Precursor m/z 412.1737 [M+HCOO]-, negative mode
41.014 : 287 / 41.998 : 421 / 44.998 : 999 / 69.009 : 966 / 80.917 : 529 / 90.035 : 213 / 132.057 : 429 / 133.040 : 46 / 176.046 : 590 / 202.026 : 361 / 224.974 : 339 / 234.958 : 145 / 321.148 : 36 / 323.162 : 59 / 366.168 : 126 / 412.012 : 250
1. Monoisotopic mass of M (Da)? 367.1757
2. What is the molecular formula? C18H21N7O2
3. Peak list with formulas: 366.168 C18H20N7O2-, 176.046 C8H6N3O2-, 133.040 C7H5N2O-, 132.057 C7H6N3-, 90.035 C6H4N-, 69.009 C2HN2O-, 41.998 CNO-, 41.014 CHN2-
4. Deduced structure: O=C(NCC1CCCN(Cc2ncon2)C1)c1cccc(-n2cncn2)c1
5. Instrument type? Orbitrap ID-X, MSn scans merged into one pseudo-MS2
6. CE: NCE 20/30/40/60 merged
